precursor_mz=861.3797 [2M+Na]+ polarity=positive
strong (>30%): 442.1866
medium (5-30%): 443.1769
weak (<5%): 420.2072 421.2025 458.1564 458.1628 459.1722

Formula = C23H25N5O3
Instrument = Bruker timsTOF Pro 2
Collision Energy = 40 eV
Ccs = 274.5
